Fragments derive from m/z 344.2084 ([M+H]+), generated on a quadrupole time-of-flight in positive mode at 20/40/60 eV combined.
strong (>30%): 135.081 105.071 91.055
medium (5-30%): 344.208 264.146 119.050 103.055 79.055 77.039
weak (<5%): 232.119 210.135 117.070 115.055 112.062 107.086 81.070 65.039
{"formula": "C18H25N5O2", "smiles": "COCc1ccc(Cn2nnnc2N2CCOC3(CCCC3)C2)cc1"}
